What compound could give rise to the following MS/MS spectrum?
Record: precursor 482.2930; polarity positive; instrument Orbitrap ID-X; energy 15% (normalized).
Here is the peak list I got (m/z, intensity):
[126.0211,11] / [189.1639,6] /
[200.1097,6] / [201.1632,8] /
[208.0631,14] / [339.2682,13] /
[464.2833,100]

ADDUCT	[M+H-H2O]+
FORMULA	C26H45NO6S
SMILES	CC(CCC(=O)NCCS(=O)(=O)O)C1CCC2C3C(O)CC4CC(O)CCC4(C)C3CCC12C
REPORTED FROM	Homo sapiens
